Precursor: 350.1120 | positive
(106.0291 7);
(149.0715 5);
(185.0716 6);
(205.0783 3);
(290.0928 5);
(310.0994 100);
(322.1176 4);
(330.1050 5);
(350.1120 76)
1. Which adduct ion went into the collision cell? [M+H]+
2. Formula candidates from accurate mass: C13H16N7O3P (-1.4 ppm), C17H14F3N3O2 (+2.6 ppm), C10H11F4N9O (+7.0 ppm); 87 CHNOPSFCl formulas within 10 ppm
3. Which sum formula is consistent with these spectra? C17H14F3N3O2
4. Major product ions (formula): 310.0994 C17H13FN3O2+, 149.0715 C8H9N2O+, 106.0291 C6H4NO+
5. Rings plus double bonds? 11
6. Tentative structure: O=C1NCCN(C(=O)c2cccnc2)C1c1ccccc1C(F)(F)F
7. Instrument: Bruker timsTOF Pro 2
8. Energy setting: 20 eV
9. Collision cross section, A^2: 173.9
